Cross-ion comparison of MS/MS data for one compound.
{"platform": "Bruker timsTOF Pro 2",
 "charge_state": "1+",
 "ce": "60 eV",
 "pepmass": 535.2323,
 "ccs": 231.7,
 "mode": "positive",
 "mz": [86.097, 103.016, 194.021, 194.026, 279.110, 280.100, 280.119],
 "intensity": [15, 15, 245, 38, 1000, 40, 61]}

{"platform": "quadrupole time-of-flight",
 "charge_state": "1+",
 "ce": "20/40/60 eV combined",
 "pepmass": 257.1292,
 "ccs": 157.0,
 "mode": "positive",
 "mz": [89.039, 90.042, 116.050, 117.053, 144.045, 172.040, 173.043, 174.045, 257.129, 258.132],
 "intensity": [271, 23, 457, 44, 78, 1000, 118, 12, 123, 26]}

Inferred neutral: 256.1215 from 535.2323 as [2M+Na]+, 256.1219 from 257.1292 as [M+H]+
{"formula": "C15H16N2O2", "fragments": "from the [M+H]+ precursor, 172.040 C10H6NO2+; 144.045 C9H6NO+; 116.050 C8H6N+", "smiles": "O=C(c1cccc2ccc(O)nc12)N1CCCCC1", "name": "8-(piperidine-1-carbonyl)quinolin-2-ol"}
